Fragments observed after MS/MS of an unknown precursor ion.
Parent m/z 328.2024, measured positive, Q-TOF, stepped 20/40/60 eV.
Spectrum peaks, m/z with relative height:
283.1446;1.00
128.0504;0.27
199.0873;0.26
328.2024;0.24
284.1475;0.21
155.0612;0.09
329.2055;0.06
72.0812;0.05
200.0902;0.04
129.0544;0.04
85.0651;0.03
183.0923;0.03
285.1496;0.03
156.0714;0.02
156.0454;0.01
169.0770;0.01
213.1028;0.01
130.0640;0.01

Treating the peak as [M+H]+ leaves a neutral of 328.2024 - 1.0073 = 327.1951 Da.
Got 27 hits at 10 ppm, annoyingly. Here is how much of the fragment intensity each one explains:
C10H27FN7O2P +1.0 ppm, 85%
C19H25N3O2 +1.4 ppm, 84%
C9H23F2N9O2 +2.6 ppm, 72%
C15H21N9 +9.6 ppm, 79%
Parsimony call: C19H25N3O2 (+1.4 ppm, RDBE 9) beats C10H27FN7O2P, which covers the fragments equally but needs more heteroatom kinds.
Which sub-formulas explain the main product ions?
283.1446 C17H19N2O2+, loss of dimethylamine or ethylamine (C2H7N)
199.0873 C12H11N2O+, loss of C7H15NO
183.0923 C12H11N2+, loss of C7H15NO2
155.0612 C10H7N2+, loss of C9H19NO2
128.0504 C9H6N+, loss of C10H20N2O2
85.0651 C5H9O+, loss of C14H17N3O
72.0812 C4H10N+, loss of C15H16N2O2
Each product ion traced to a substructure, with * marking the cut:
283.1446 *CCN(CC1CCCO1)C(=O)c1nccc2ccccc12
128.0504 *c1nccc2ccccc12
85.0651 *CC1CCCO1
72.0812 *CCN(C)C
Hence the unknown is CN(C)CCN(CC1CCCO1)C(=O)c1nccc2ccccc12, corresponding to C19H25N3O2.
